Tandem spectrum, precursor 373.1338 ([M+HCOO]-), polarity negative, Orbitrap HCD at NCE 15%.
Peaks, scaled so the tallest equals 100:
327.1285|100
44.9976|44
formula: C17H20N4OS
precursor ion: C18H21N4O3S-
fragments: 327.1285 C17H19N4OS-
groups: amide; pyrrolidine; thiophene; pyrimidine
smiles: Cc1ccc(C(=O)NC2CCN(c3ncnc4c3CCC4)C2)s1
name: N-(1-{5H,6H,7H-CYCLOPENTA[D]PYRIMIDIN-4-YL}PYRROLIDIN-3-YL)-5-METHYLTHIOPHENE-2-CARBOXAMIDE
